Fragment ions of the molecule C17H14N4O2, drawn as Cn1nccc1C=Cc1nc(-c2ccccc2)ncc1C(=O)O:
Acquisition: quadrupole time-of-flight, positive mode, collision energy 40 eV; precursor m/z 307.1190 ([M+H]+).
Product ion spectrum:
(92.0497 418) (104.0498 906) (106.0656 446) (116.0506 461) (131.0609 789) (133.0765 628) (160.0875 491) (195.0910 450) (207.0913 776) (208.0912 404) (220.0988 390) (225.0672 410) (234.1027 571) (247.0994 503) (289.1087 1000) (307.1191 492)
CCS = 180.0
